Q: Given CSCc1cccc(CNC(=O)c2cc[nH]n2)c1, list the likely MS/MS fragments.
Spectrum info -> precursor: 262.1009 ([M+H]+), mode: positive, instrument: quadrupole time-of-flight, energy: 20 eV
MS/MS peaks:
**large (30-100%)** 105.0703, 151.0578, 214.0975
**medium (5-30%)** 95.0244, 120.0812, 121.0658, 171.0917, 185.0718, 197.0713
**small (0-5%)** 79.0547
